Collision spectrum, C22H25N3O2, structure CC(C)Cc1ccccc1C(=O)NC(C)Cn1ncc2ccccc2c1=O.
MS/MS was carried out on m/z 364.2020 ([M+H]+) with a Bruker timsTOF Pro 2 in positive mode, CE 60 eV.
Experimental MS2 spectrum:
[
91.0549=0.059
105.0701=0.023
115.0548=0.065
117.0707=0.032
127.0550=0.181
128.0628=1.000
141.0705=0.048
143.0863=0.382
]
Ion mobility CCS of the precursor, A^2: 190.0
